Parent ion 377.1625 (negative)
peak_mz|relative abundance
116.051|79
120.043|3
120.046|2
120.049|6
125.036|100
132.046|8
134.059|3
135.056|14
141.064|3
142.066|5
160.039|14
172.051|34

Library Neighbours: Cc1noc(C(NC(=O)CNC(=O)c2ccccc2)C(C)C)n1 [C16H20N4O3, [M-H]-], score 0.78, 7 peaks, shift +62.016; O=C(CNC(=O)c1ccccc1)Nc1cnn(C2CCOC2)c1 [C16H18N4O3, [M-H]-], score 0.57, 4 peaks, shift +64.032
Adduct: [M-H]-
Candidate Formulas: C21H22N4O3 (+1.5 ppm), C13H23F5N4O3 (+2.0 ppm), C11H23FN10O2S (-3.3 ppm), C19H21F3N4O (+8.0 ppm); 89 CHNOPSFCl formulas within 10 ppm
Formula: C21H22N4O3
Groups: amide; benzene ring
Smiles: CC(C)C(NC(=O)CNC(=O)c1ccccc1)c1nc(-c2ccccc2)no1
Name: N-[2-methyl-1-(3-phenyl-1,2,4-oxadiazol-5-yl)propyl]-2-(phenylformamido)acetamide
Instrument: Bruker timsTOF Pro 2
Collision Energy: 60 eV
Ccs: 200.2
